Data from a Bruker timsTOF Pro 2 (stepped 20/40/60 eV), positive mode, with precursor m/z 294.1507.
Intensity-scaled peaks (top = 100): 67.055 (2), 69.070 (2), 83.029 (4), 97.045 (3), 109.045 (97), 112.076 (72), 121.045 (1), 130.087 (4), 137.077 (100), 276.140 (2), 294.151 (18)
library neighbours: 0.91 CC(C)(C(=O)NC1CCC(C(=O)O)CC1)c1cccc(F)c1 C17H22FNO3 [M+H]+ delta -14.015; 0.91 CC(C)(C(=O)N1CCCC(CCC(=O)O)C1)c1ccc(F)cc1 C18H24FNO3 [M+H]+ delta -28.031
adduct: [M+H]+
formula: C16H20FNO3
precursor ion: C16H21FNO3+
fragments: 137.077 C9H10F+; 130.087 C6H12NO2+; 112.076 C6H10NO+; 109.045 C7H6F+
diagnostic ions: 109.045 = fluorobenzyl
smiles: c1ccc(C(C)(C)C(=O)NC2CCC(C(=O)O)C2)cc1F
